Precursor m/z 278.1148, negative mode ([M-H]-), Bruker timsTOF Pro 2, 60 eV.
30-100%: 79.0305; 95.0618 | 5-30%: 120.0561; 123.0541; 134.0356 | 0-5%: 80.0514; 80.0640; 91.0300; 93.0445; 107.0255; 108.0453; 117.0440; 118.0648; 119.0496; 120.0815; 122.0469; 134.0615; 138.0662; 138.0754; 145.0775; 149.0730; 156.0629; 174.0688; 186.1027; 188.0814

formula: C13H17N3O4
smiles: N1(C(=O)c2[nH]nc(C)c2C)CC2COCC2(C(=O)O)C1
